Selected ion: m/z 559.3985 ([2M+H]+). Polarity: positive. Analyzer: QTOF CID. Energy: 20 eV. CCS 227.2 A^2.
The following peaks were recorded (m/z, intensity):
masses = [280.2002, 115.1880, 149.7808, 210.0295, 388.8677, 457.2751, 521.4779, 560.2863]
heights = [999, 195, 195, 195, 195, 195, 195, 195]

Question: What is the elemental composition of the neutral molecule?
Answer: C15H25N3O2
Question: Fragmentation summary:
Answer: 280.2002 C15H26N3O2+
Question: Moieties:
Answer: amide; pyrazole
Question: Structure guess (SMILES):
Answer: CCCOC1CCCN(C(=O)c2n[nH]c(C)c2C)CC1
